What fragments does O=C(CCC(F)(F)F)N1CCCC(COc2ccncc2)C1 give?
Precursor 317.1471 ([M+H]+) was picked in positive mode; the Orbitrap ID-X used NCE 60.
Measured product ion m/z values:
44.0493|41
69.0695|4
70.0647|4
81.0694|6
96.0439|10
98.0960|100
125.0204|5
222.1097|3
